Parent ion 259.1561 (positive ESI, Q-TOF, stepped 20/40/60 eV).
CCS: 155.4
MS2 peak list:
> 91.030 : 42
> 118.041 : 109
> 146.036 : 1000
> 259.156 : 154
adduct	[M+H]+
fragments	146.036 C7H4N3O+, 118.041 C6H4N3+
formula	C14H18N4O
rdbe	8
smiles	CC(C)C1CCCN1C(=O)c1cnn2cccnc12
